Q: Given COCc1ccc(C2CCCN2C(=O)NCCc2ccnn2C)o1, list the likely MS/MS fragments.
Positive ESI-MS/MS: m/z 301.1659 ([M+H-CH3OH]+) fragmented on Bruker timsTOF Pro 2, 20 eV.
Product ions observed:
Mass  relative abundance (%)  annotation
109.0768  26  C6H9N2+
150.0923  100  C9H12NO+
175.0873  5  C10H11N2O+
193.0974  16  C10H13N2O2+
232.1081  2
243.1245  40  C13H15N4O+
259.1549  3  C14H19N4O+
301.1663  40  C16H21N4O2+
